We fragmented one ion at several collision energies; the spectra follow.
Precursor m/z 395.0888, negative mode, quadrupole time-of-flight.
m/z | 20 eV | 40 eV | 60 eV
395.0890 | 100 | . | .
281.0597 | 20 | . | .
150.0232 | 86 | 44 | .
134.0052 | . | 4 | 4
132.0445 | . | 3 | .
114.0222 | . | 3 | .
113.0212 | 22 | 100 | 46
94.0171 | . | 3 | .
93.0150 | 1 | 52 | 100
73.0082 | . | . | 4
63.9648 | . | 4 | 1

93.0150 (C6H2F-) becomes the base peak at high energy, while 395.0890 (C18H17F2N2O4S-) holds that role at low energy.
Question: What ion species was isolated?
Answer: [M-H]-
Question: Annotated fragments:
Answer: 281.0597 C12H13N2O4S-; 150.0232 C4H8NO3S-; 113.0212 C6H3F2-; 93.0150 C6H2F-
Question: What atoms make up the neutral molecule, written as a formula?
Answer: C18H18F2N2O4S
Question: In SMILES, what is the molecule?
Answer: O=C(NCc1ccccc1S(=O)(=O)N1CCOCC1)c1cc(F)ccc1F
Question: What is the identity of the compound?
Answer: 2,5-difluoro-N-{[2-(morpholine-4-sulfonyl)phenyl]methyl}benzamide
